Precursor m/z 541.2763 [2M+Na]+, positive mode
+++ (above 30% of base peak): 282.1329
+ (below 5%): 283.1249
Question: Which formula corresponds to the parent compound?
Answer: C13H17N5O
Question: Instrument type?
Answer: Bruker timsTOF Pro 2
Question: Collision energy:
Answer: 40 eV
Question: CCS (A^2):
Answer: 236.9
